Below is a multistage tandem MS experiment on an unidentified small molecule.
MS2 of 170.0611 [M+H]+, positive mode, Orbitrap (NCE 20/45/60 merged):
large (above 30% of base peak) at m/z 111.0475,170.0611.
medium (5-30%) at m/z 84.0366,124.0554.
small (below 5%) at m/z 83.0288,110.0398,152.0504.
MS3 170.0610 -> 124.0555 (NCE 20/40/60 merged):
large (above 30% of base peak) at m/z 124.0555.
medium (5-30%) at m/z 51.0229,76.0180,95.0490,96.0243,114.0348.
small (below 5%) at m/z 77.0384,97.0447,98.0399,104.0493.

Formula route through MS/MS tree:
C8H9FNO2+ -(CH2O2)-> C7H7FN+
Empirical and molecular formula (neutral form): C8H8FNO2. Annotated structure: O=C(O)CCc1cncc(F)c1.
